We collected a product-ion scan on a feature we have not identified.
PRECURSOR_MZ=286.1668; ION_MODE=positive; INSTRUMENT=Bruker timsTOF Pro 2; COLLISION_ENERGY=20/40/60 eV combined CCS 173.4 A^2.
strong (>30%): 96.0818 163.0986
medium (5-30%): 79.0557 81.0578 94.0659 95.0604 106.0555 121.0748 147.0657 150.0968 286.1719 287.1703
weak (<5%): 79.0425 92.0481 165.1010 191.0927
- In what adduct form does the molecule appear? [M+H]+
- Monoisotopic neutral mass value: 285.1590
- Precursor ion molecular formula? C15H20N5O+
- Main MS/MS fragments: 163.0986 C8H11N4+; 106.0555 C6H6N2+; 96.0818 C6H10N+; 95.0604 C5H7N2+; 94.0659 C6H8N+; 81.0578 C5H7N+; 79.0557 C6H7+; 79.0425 C5H5N+
- Peak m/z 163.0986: C8H11N4+
- What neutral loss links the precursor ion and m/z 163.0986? C7H9NO
- Molecular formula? C15H19N5O
- how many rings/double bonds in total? 9
- Which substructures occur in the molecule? secondary amine; aniline nitrogen; pyridine; pyrrolidine
- Can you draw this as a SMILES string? CN(C)c1ccc(-c2noc(C34CCC3CNC4)n2)nc1
